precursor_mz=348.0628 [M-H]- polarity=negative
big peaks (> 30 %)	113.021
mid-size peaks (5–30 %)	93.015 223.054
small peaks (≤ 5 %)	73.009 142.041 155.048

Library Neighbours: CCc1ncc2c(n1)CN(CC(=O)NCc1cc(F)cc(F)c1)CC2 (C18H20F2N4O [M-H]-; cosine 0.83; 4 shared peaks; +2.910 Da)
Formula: C16H13F2N3O2S
Smiles: c1c(C#N)ccc(NC2CC2)c1NS(=O)(=O)c1c(F)cccc1F
Name: N-[5-cyano-2-(cyclopropylamino)phenyl]-2,6-difluorobenzene-1-sulfonamide
Instrument: Bruker timsTOF Pro 2
Collision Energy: 40 eV
Ccs: 174.2
